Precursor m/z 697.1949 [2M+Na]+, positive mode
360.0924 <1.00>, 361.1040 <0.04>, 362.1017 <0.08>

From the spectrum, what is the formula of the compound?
C16H14F3N3O2
Instrument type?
Bruker timsTOF Pro 2
Energy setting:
40 eV
CCS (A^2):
237.8
